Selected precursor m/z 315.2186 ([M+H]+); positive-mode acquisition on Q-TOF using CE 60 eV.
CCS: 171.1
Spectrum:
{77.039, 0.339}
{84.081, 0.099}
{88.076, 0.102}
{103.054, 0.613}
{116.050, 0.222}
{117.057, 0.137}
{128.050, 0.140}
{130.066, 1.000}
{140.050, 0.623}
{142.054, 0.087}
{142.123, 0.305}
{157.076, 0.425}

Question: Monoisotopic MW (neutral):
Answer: 314.2107
Question: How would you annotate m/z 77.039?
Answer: C6H5+
Question: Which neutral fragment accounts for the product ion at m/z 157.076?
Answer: C8H18N2O
Question: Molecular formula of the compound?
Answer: C18H26N4O
Question: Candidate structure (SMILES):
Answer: COCCN1CCC(NCc2c[nH]nc2-c2ccccc2)CC1
